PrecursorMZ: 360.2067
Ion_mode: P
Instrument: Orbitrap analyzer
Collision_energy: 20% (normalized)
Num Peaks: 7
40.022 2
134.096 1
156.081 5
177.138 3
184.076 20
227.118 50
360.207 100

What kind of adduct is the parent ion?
[M+H]+
What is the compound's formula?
C23H25N3O
Which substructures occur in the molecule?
amide; tertiary amine; benzene ring
Identified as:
2-(1-PHENYL-1H-PYRROL-2-YL)-N-[2-(1,2,3,4-TETRAHYDROISOQUINOLIN-2-YL)ETHYL]ACETAMIDE
Candidate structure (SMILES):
O=C(Cc1cccn1-c1ccccc1)NCCN1CCc2ccccc2C1
